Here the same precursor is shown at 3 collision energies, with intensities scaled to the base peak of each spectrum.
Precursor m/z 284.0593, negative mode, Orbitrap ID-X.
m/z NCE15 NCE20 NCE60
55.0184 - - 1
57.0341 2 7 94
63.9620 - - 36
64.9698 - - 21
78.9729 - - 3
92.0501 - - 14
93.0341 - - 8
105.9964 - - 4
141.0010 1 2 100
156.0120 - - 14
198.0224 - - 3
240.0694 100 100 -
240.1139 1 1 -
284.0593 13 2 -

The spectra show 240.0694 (C11H14NO3S-) as the strongest signal at low energy, with 141.0010 (C6H5O2S-) taking its place at high energy.
Ion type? [M-H]-
Interpreted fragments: 240.0694 C11H14NO3S-; 156.0120 C6H6NO2S-; 141.0010 C6H5O2S-; 64.9698 HO2S-; 63.9620 O2S-; 57.0341 C3H5O-
Deduce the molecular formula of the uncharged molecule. C12H15NO5S
Q: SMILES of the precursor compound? c1cccc(S(=O)(=O)N2CCOCC2CC(=O)O)c1
